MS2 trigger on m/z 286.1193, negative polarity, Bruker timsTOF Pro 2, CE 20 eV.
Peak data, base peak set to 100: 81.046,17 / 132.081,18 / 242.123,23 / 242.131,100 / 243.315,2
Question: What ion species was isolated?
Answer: [M-H]-
Question: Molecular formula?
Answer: C15H17N3O3
Question: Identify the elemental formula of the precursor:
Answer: C15H16N3O3-
Question: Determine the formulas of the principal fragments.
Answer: 242.131 C14H16N3O-; 132.081 C9H10N-; 81.046 C4H5N2-
Question: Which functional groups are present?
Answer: carboxylic acid; amide; benzene ring; pyrazole
Question: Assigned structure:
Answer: O=C(O)C(NC(=O)c1ccnn1C)c1cccc(C)c1C
Question: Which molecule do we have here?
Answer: 2-(2,3-dimethylphenyl)-2-[(1-methyl-1H-pyrazol-5-yl)formamido]acetic acid
